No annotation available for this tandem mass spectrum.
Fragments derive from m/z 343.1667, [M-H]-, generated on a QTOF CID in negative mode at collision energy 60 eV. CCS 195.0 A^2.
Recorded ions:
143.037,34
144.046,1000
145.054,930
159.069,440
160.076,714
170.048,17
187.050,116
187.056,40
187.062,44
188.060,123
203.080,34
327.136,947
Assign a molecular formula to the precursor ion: C19H23N2O4-. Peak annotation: 327.136 C18H19N2O4-; 188.060 C10H8N2O2-; 187.050 C10H7N2O2-; 160.076 C10H10NO-; 159.069 C10H9NO-; 145.054 C9H7NO-; 144.046 C9H6NO-; 143.037 C9H5NO-. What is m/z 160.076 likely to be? C10H10NO-. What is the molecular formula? C19H24N2O4. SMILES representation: CC1(C)C(=O)Nc2ccc(C(=O)NC3CCOC34CCOCC4)cc21.
